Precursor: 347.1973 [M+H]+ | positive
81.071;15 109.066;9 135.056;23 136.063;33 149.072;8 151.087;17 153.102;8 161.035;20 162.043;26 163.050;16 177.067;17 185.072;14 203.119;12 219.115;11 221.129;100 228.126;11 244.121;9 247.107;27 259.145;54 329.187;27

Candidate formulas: C14H29F3N2O2S (-0.5 ppm), C19H26N2O4 (+2.2 ppm), C12H23FN8O3 (+6.7 ppm), C24H26O2 (-9.4 ppm); 39 CHNOPSFCl formulas within 10 ppm
Molecular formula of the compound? C19H26N2O4
Peak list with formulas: 329.187 C19H25N2O3+, 259.145 C15H19N2O2+, 247.107 C13H15N2O3+, 221.129 C12H17N2O2+, 136.063 C7H8N2O+
RDBE: 8
Canonical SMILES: c12ccc(NC(=O)CC3(O)CCCC3)cc1N(C)C(=O)C(C)(C)CO2
Common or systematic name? 2-(1-hydroxycyclopentyl)-N-(3,3,5-trimethyl-4-oxo-2,3,4,5-tetrahydro-1,5-benzoxazepin-7-yl)acetamide
Which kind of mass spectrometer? Bruker timsTOF Pro 2
Energy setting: 20/40/60 eV combined
CCS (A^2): 197.0
